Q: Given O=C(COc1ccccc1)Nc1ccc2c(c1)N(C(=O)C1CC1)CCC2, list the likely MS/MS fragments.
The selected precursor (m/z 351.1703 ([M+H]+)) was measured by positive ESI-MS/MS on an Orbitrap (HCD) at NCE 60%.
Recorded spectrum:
[69.0333,46]
[79.0541,38]
[95.0490,31]
[107.0490,47]
[148.0994,69]
[161.0709,100]
[161.1072,87]
[173.1074,23]
[187.0866,38]
[188.0944,25]
[190.1100,41]
[201.1022,43]
